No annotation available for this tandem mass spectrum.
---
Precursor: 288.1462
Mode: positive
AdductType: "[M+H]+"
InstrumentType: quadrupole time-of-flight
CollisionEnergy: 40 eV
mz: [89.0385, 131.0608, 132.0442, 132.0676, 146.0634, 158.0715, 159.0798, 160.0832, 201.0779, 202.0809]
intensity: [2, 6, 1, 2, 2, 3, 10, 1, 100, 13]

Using [M+H]+, the arithmetic 288.1462 - 1.0073 gives 287.1389 Da for M.
At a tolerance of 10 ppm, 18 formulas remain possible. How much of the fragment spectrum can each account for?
C11H18FN5O3 -1.5 ppm, 75%
C14H17N5O2 +2.4 ppm, 89%
C12H22N3O3P -3.3 ppm, 75%
C9H18ClN9 +5.4 ppm, 75%
C9H17F4N5O +7.0 ppm, 82%
Best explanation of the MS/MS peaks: C14H17N5O2 (+2.4 ppm, RDBE 9).
Annotated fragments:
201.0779 C10H9N4O+, loss of morpholine (C4H9NO)
131.0608 C8H7N2+, loss of C6H11N3O2
For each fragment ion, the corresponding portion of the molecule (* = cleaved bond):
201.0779 *C(=O)NCc1ccc(-n2cncn2)cc1
Taken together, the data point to O=C(NCc1ccc(-n2cncn2)cc1)N1CCOCC1 (C14H17N5O2).
